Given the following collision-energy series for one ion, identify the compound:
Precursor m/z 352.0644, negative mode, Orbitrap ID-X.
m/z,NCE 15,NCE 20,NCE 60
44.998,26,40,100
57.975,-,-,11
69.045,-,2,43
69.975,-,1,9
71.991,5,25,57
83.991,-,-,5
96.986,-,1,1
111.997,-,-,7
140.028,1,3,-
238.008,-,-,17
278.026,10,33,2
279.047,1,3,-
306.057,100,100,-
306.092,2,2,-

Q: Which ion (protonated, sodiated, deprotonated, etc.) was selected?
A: [M+HCOO]-
Q: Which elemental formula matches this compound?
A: C13H14ClN5S
Q: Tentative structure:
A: C(C)n1c(CNc2ccc(Cl)cc2)nnc1SCC#N
